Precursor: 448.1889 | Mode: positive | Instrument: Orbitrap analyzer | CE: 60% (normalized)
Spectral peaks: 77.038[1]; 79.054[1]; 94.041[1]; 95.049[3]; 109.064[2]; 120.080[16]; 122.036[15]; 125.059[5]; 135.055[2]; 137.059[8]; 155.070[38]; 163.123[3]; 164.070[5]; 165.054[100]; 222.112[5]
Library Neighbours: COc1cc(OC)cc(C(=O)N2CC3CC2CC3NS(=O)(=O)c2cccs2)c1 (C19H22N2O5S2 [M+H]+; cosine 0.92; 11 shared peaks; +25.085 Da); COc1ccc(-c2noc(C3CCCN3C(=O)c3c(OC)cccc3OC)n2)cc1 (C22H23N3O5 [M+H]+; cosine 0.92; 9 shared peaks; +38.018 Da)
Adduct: [M+H]+
Candidate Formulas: C13H28F2N7O6P (+2.1 ppm), C22H26FN3O6 (+2.4 ppm), C22H29N3O5S (-2.6 ppm), C12H24F3N9O6 (+3.3 ppm), C17H32F3N3O3S2 (-4.7 ppm); 89 CHNOPSFCl formulas within 5 ppm
Formula: C22H29N3O5S
Groups: amide; methoxy; aniline nitrogen; sulfonamide; benzene ring; piperazine
Smiles: COc1cc(OC)cc(C(=O)NCCCS(=O)(=O)N2CCN(c3ccccc3)CC2)c1
